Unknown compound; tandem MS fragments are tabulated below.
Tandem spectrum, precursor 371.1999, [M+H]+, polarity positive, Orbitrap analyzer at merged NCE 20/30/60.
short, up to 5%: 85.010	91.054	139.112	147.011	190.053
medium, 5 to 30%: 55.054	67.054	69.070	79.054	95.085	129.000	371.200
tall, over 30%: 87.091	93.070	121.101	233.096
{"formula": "C18H30N2O4S", "smiles": "O=C(CCC1CCCCC1)N1CCN(C(=O)C2CCS(=O)(=O)C2)CC1"}
